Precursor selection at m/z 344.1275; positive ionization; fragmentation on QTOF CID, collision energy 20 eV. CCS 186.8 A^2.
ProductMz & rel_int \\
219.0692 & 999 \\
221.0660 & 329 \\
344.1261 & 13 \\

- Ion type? [M+H]+
- Which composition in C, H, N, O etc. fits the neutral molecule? C17H18ClN5O
- Which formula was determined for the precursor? C17H19ClN5O+
- Fragment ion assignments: 219.0692 C12H12ClN2+
- Substructure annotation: benzene ring; pyrazole; aryl chloride
- What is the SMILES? Cc1nn(-c2ccc(Cl)cc2)c(C)c1CNc1nnc(C2CC2)o1
